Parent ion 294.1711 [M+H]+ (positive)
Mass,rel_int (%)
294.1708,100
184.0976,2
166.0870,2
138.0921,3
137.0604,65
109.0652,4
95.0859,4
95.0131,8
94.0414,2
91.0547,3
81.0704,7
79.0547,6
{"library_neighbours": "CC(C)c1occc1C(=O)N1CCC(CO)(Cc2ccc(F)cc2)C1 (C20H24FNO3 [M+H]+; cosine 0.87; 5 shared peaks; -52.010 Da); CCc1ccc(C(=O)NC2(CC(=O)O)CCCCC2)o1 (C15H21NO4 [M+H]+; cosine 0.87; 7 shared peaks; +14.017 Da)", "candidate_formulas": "C9H23N7O2S (+1.5 ppm), C16H23NO4 (+3.8 ppm), C13H27NO4S (-7.7 ppm), C9H20FN7O3 (+9.1 ppm); 15 CHNOPSFCl formulas within 10 ppm", "formula": "C16H23NO4", "fragments": "137.0604 C8H9O2+; 95.0859 C7H11+; 95.0131 C5H3O2+; 81.0704 C6H9+; 79.0547 C6H7+", "smiles": "CC(C)c1occc1C(=O)N1CCC(CCC(=O)O)CC1", "instrument": "Bruker timsTOF Pro 2", "collision_energy": "stepped 20/40/60 eV", "ccs": "172.1"}
